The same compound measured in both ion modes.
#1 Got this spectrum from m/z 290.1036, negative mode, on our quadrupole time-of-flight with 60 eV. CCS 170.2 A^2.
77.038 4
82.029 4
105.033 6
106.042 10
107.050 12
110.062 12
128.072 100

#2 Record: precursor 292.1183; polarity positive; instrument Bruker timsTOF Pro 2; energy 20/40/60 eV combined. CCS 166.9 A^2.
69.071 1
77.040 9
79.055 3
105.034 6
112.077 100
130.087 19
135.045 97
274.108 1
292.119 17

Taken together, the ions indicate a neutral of 291.1109 from 290.1036 as [M-H]-; 291.1110 from 292.1183 as [M+H]+.
1. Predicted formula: C15H17NO5
2. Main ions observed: from the [M-H]- precursor, 128.072 C6H10NO2-, 110.062 C6H8NO-, 107.050 C7H7O-, 106.042 C7H6O-, 105.033 C7H5O-
3. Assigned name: (1R,3S)-3-[2-(1,3-dioxaindan-5-yl)acetamido]cyclopentane-1-carboxylic acid
4. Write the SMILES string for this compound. O=C(Cc1ccc2c(c1)OCO2)NC1CCC(C(=O)O)C1
